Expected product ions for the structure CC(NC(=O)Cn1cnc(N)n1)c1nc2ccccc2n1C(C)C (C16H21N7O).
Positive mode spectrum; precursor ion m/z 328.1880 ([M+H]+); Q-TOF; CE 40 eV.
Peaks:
**large (over 30%)** 145.0769 [C9H9N2+]
**medium (5 to 30%)** 187.1238 [C12H15N2+]	202.0983 [C11H12N3O+]
**small (up to 5%)** 92.0502	97.0515 [C3H5N4+]	119.0613 [C7H7N2+]	125.0466 [C4H5N4O+]	142.0732 [C4H8N5O+]
Ion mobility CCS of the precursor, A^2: 174.4
